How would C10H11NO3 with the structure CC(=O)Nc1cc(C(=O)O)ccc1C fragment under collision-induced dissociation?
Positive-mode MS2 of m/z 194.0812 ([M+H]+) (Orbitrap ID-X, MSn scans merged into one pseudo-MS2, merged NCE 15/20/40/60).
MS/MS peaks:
strong (>30%): 79.054 [C6H7+] 176.071 [C10H10NO2+]
medium (5-30%): 43.018 [C2H3O+] 77.038 [C6H5+] 93.057 [C6H7N+] 95.049 [C6H7O+] 106.065 [C7H8N+] 148.076 [C9H10NO+]
